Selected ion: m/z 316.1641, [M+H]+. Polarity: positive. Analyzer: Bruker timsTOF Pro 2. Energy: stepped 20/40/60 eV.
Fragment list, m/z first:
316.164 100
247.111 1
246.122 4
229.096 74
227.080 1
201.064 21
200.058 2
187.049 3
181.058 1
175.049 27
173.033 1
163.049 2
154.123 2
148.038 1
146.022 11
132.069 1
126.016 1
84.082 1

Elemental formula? C15H20F3N3O
What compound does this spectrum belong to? 2-methyl-N-{1-[4-(trifluoromethyl)pyridin-2-yl]piperidin-3-yl}propanamide
Candidate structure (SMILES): CC(C)C(=O)NC1CCCN(c2cc(C(F)(F)F)ccn2)C1
